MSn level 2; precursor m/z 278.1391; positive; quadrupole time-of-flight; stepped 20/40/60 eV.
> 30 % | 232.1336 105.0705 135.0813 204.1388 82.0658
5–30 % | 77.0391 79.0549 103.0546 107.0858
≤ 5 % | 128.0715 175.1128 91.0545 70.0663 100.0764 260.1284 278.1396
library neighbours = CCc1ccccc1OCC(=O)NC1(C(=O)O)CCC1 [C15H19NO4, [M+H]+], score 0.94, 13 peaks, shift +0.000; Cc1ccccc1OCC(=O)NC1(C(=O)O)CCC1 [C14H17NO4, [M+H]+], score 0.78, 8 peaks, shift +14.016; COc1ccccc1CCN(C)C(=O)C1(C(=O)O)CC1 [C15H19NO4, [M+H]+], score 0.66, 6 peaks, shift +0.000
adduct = [M+H]+
candidate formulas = C15H19NO4 (+1.5 ppm), C12H20FNO5 (-2.6 ppm), C13H24FNS2 (-5.8 ppm), C15H20ClN3 (-9.9 ppm); 15 CHNOPSFCl formulas within 10 ppm
formula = C15H19NO4
fragments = 232.1336 C14H18NO2+; 204.1388 C13H18NO+; 135.0813 C9H11O+; 105.0705 C8H9+; 82.0658 C5H8N+
smiles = Cc1ccc(OCC(=O)NC2(C(=O)O)CCC2)c(C)c1
